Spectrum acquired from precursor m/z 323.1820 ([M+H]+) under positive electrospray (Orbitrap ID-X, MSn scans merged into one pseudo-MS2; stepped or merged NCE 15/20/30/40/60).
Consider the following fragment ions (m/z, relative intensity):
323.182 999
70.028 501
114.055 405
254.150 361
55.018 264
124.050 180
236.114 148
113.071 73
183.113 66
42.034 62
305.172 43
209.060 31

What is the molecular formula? C14H22N6O3
Ion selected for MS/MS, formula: C14H23N6O3+
What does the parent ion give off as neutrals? C4H9NO (morpholine) to 236.114
2D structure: O=C(CCn1cncn1)N1CCN(C(=O)N2CCOCC2)CC1
